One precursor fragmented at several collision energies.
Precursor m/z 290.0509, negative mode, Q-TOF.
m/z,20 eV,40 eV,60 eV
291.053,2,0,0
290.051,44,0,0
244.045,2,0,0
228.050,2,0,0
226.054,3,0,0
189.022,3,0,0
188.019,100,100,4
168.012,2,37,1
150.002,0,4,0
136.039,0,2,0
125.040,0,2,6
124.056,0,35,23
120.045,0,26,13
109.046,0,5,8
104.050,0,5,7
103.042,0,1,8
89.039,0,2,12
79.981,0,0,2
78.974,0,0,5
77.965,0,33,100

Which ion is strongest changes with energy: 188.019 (C7H7FNO2S-) at the low end, 77.965 (NO2S-) at the high end.
{"adduct": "[M-H]-", "fragments": "188.019 C7H7FNO2S-, 168.012 C7H6NO2S-, 89.039 C7H5-, 77.965 NO2S-", "formula": "C11H14FNO5S", "smiles": "Cc1cccc(S(=O)(=O)NCC(C)(O)C(=O)O)c1F"}
